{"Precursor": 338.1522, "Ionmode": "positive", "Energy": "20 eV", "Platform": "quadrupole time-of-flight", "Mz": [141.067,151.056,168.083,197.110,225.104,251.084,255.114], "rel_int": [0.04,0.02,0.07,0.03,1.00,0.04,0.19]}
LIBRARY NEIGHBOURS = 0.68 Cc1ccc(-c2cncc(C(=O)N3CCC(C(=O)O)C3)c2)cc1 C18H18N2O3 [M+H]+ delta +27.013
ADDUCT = [M+H]+
NEUTRAL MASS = 337.1438
CANDIDATE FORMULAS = C16H20FN3O4 (+3.4 ppm), C12H24F4NO3P (+5.7 ppm), C19H19N3O3 (+6.8 ppm); 49 CHNOPSFCl formulas within 10 ppm
FORMULA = C16H20FN3O4
FRAGMENTS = 255.114 C12H16FN2O3+; 225.104 C11H14FN2O2+; 168.083 C9H11FNO+
SMILES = O=C(CNC(=O)NC1CC1)NCCc1cc(F)cc2c1OCOC2
